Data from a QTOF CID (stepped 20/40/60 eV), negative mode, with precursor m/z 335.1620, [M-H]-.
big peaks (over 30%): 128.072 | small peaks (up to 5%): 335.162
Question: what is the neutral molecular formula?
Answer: C17H24N2O5
Question: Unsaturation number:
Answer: 7
Question: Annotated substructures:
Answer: carboxylic acid; methoxy; urea; benzene ring; piperidine
Question: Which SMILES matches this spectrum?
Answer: COc1ccc(CCNC(=O)N2CCCC(C(=O)O)C2)c(OC)c1
